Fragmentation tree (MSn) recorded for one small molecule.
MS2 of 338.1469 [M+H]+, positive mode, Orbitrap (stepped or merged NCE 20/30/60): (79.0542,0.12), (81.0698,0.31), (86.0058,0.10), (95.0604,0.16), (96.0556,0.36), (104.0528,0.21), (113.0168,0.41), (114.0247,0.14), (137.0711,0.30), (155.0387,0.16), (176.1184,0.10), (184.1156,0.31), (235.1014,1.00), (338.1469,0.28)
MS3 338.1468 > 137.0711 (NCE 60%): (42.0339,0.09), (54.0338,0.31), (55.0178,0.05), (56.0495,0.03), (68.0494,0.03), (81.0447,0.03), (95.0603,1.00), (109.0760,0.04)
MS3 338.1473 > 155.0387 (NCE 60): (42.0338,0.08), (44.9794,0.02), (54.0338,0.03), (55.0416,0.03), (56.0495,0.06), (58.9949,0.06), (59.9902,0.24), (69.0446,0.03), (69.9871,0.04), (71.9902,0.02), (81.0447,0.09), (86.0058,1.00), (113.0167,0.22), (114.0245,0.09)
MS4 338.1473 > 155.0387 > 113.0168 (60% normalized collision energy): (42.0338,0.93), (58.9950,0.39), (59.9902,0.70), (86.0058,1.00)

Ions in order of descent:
C15H24N5S2+ -(C10H17NS)-> C5H7N4S+ -(CH2N2)-> C4H5N2S+
- MolecularFormula: C15H23N5S2
- Write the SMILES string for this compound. Cc1cn2nc(NCC3(N4CCSCC4)CCCC3)sc2n1
